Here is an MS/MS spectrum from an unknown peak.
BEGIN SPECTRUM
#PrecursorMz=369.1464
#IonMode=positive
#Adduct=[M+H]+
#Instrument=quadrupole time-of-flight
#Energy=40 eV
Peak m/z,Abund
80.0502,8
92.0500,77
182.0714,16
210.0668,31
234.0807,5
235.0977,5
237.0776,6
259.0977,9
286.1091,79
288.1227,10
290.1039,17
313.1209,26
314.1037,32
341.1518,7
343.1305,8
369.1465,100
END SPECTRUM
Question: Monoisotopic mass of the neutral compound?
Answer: 368.1386
Question: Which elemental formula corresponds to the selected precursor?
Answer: C21H17N6O+
Question: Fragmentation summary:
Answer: 314.1037 C18H12N5O+, 313.1209 C18H13N6+, 290.1039 C16H12N5O+, 286.1091 C17H12N5+, 92.0500 C6H6N+
Question: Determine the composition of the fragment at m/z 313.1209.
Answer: C18H13N6+
Question: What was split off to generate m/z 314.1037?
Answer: C3H5N
Question: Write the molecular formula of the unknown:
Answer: C21H16N6O
Question: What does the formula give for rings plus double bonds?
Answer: 17
Question: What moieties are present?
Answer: amide; pyridine; pyrazole; alkyne
Question: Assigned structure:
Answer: C#CCNC(=O)c1cc(-c2cccnc2)nc2c1cnn2Cc1cccnc1
